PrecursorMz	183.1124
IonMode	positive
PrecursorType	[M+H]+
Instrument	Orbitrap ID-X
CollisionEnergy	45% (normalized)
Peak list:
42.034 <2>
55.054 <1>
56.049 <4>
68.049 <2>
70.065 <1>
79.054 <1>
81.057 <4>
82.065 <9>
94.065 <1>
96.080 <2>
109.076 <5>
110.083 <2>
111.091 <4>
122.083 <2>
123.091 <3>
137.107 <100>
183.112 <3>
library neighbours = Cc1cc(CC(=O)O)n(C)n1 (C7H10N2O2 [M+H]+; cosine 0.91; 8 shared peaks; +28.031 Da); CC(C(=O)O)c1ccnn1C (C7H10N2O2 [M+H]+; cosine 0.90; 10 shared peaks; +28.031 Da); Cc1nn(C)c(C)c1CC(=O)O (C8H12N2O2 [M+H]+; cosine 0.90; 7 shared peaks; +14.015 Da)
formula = C9H14N2O2
precursor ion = C9H15N2O2+
smiles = Cc1nn(C)c(C)c1C(C)C(=O)O
